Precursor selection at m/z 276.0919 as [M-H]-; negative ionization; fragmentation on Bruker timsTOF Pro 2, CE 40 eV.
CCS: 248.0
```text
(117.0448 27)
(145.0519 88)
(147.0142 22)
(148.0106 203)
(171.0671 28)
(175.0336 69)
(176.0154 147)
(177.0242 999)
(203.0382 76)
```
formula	C12H15N5OS
fragments	203.0382 C9H7N4S-; 177.0242 C7H5N4S-; 145.0519 C7H5N4-
groups	amide, thioether, pyridine
smiles	c1(SC(C)C(=O)N(C)C)n[nH]c(-c2ccccn2)n1
